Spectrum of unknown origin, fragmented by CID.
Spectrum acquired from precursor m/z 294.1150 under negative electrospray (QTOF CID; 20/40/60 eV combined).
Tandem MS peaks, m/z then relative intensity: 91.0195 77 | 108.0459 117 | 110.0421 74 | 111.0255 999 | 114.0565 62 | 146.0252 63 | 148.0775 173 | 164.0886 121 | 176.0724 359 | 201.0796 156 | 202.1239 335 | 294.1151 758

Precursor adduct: [M-H]-
Which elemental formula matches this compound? C15H18FNO4
Assigned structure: CCC(Oc1ccccc1F)C(=O)N1CCC(C(=O)O)C1
Identify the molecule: 1-[2-(2-fluorophenoxy)butanoyl]pyrrolidine-3-carboxylic acid
